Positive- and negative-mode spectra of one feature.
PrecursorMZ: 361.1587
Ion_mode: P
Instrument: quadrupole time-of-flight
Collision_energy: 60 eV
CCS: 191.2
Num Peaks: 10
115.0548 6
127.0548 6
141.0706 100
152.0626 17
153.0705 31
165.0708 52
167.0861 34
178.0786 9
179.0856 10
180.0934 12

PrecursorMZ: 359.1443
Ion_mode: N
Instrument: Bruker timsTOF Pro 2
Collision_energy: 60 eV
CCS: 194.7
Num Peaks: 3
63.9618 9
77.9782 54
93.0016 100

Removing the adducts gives 360.1514 from 361.1587 as [M+H]+, 360.1516 from 359.1443 as [M-H]-.
formula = C19H24N2O3S
fragments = from the [M-H]- precursor, 93.0016 C2H5O2S-, 77.9782 CH2O2S-, 63.9618 O2S-
smiles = CS(=O)(=O)CCNC(=O)N1CCC(c2cccc3ccccc23)CC1
